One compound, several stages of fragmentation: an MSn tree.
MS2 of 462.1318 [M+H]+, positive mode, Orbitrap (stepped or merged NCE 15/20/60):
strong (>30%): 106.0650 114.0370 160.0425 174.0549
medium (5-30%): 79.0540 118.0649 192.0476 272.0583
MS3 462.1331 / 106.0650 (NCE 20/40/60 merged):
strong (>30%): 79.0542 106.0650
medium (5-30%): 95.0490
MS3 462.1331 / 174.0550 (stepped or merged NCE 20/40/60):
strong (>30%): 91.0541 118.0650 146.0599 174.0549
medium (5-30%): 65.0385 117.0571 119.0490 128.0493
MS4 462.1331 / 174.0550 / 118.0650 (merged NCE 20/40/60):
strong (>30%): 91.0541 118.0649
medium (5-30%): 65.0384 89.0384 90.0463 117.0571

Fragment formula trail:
C21H24N3O7S+, minus C14H16N2O7S gives C7H8N+
C21H24N3O7S+, minus C11H16N2O5S gives C10H8NO2+, minus C2O2 gives C8H8N+
1. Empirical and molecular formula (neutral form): C21H23N3O7S
2. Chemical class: Beta lactams
3. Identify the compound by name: Lenampicillin
4. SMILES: o1c(C)c(COC(=O)C2N3C(=O)C(NC(=O)C(N)c4ccccc4)C3SC2(C)C)oc1=O
